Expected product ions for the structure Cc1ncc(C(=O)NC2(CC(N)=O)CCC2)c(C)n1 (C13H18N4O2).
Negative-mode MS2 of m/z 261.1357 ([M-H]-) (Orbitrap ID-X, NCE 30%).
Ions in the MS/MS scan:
150.0677:100 41.9984:79 190.0992:41 202.0993:35 58.0297:28 107.0618:24 261.1368:16 218.1307:10 153.0674:10 149.0724:7 243.1261:3
